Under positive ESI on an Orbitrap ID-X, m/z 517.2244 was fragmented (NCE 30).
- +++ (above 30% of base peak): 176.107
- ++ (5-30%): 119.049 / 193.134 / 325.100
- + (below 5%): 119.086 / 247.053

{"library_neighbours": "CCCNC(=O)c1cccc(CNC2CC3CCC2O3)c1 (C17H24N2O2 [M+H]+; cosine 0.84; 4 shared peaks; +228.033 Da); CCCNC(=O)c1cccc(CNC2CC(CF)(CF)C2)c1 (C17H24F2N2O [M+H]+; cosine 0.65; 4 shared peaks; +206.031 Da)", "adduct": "[M+H]+", "neutral_mass": "516.2180", "candidate_formulas": "C26H34Cl2N6O (0.0 ppm), C31H33ClN2O3 (-1.6 ppm), C24H39Cl2N4O2P (-3.2 ppm), C19H36F4O11 (-4.4 ppm); 172 CHNOPSFCl formulas within 5 ppm", "formula": "C31H33ClN2O3", "fragments": "325.100 C20H18ClO2+, 193.134 C11H17N2O+, 176.107 C11H14NO+, 119.049 C8H7O+", "class": "Homoisoflavonoids / Homoisoflavones", "groups": "amide, primary amine, benzene ring, aryl chloride", "smiles": "Cc1ccc(C(=O)N(CCCN)C(c2oc3cc(Cl)ccc3c(=O)c2Cc2ccccc2)C(C)C)cc1"}
